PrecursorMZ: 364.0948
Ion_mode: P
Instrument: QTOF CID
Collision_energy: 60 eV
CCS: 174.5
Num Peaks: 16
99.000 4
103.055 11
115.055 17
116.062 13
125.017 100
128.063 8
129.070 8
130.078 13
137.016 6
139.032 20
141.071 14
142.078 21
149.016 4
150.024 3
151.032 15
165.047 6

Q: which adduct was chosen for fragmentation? [M+H]+. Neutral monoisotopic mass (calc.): 363.0874. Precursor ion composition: C18H19ClNO5+. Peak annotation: 151.032 C9H8Cl+; 142.078 C11H10+; 139.032 C8H8Cl+; 125.017 C7H6Cl+; 115.055 C9H7+. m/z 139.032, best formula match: C8H8Cl+. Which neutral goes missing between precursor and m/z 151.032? C9H11NO5. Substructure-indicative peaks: 125.017 = chlorobenzyl. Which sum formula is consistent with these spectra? C18H18ClNO5. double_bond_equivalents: 10. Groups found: carboxylic acid; amide; benzene ring; furan; aryl chloride. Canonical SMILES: C1CC(C(=O)NCc2ccc(C(=O)O)o2)(c2ccccc2Cl)CCO1.
